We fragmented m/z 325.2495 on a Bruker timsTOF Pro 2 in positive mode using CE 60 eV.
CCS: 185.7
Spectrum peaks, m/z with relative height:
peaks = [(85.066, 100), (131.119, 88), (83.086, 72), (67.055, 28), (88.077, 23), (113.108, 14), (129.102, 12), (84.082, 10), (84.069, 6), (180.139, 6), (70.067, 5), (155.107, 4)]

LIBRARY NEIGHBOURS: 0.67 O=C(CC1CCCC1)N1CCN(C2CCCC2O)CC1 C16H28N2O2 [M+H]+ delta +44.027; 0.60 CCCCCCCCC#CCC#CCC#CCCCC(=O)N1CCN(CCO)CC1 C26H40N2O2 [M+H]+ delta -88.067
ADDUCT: [M+H]+
FORMULA: C18H32N2O3
SMILES: O=C(C1CCCCC1)N1CCN(CCOC2CCCCO2)CC1
